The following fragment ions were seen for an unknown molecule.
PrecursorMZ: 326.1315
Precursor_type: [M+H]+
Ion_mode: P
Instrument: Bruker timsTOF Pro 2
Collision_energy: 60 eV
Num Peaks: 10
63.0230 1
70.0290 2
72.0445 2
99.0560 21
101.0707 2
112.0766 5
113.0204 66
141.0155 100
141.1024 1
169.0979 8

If [M+H]+ is correct, the neutral compound is 326.1315 - 1.0073 = 325.1242 Da.
Accurate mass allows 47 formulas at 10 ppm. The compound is C15H17F2N3O3 (+1.3 ppm, 8 rings plus double bonds).
Peak-by-peak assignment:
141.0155 C7H3F2O+, loss of C8H15N3O2
113.0204 C6H3F2+, loss of C9H15N3O3
112.0766 C6H10NO+, loss of C9H8F2N2O2
99.0560 C4H7N2O+, loss of C11H11F2NO2
Proposed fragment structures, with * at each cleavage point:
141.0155 *C(=O)c1ccc(F)cc1F
113.0204 *c1ccc(F)cc1F
99.0560 *N1CCNC(=O)C1
The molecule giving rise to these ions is O=C1CN(C(=O)CCCNC(=O)c2ccc(F)cc2F)CCN1 (C15H17F2N3O3).
